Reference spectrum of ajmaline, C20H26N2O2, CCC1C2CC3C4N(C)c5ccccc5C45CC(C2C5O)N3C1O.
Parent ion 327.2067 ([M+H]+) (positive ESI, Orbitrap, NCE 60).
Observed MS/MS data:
strong (>30%): 144.0807 158.0964 182.0965 210.1277 327.2064
medium (5-30%): 80.0494 110.0963 170.0966 184.1121 194.0963 220.1121 239.1544
